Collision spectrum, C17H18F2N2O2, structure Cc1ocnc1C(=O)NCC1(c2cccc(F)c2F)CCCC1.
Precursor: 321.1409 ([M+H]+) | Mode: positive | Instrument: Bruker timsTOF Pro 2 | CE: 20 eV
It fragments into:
strong (>30%): 110.0242 127.0359 127.0507 195.0984 321.1416
medium (5-30%): 81.0706 128.0479 153.0514
CCS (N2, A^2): 167.5
